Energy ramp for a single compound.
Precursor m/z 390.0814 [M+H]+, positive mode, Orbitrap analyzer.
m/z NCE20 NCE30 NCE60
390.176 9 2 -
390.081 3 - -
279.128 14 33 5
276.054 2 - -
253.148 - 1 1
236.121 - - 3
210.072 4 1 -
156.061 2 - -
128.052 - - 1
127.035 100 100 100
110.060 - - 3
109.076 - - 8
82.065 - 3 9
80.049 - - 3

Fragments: 127.035 C7H5F2+
Formula: C19H14ClF2N3O2
Smiles: O=C1CC(c2nc(-c3ccccc3Cl)no2)CN1Cc1ccc(F)cc1F
